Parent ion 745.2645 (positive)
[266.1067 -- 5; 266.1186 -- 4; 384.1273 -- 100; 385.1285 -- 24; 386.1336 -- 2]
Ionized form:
[2M+Na]+
Top-ranked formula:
C17H20FN5OS
Structure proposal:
Cc1nc(CN2CC(F)CC2CN(C)C(=O)c2cc(C#N)c[nH]2)cs1
MS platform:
Bruker timsTOF Pro 2
Energy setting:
20/40/60 eV combined
